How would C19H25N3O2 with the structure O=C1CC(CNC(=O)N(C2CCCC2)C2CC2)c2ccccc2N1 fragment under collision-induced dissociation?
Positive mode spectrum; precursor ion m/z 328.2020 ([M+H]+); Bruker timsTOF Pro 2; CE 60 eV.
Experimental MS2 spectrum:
160.076 297 C10H10NO+
159.068 38 C10H9NO+
142.066 352 C10H8N+
132.082 643 C9H10N+
132.045 98 C8H6NO+
130.066 83 C9H8N+
126.130 51 C8H16N+
118.066 999 C8H8N+
117.058 328 C8H7N+
116.050 37 C8H6N+
115.055 346 C9H7+
105.071 86 C8H9+
91.055 131 C7H7+
69.070 433 C5H9+
67.054 152 C5H7+
65.039 37 C5H5+
